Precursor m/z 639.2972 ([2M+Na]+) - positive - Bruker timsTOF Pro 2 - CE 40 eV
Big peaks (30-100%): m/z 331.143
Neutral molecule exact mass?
308.1536
Molecular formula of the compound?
C16H21FN2O3
